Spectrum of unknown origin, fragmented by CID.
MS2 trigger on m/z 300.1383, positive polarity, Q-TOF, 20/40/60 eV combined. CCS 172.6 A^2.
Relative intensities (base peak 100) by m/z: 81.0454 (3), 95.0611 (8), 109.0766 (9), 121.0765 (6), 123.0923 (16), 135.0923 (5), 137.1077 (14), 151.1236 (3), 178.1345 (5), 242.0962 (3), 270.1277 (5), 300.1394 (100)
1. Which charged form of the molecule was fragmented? [M+H]+
2. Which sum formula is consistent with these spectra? C13H21N3O3S
3. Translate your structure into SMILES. CCn1nccc1C1CCN(S(=O)(=O)C2COC2)CC1
